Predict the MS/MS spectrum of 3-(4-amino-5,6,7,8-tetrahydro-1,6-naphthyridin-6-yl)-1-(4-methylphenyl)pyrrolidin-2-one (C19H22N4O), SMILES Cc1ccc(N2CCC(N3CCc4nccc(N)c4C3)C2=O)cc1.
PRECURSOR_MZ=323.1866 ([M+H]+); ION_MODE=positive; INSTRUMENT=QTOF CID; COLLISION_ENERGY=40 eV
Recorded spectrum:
	121.0765 ... 100 "C7H9N2+"
	133.0765 ... 14 "C8H9N2+"
	94.0655 ... 9 "C6H8N+"
	215.1186 ... 5 "C13H15N2O+"
	135.0921 ... 4 "C8H11N2+"
	172.0760 ... 4 "C11H10NO+"
	120.0812 ... 3 "C8H10N+"
	176.1183 ... 3 "C10H14N3+"
	106.0654 ... 2 "C7H8N+"
	132.0690 ... 2 "C8H8N2+"
Collision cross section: 182.2
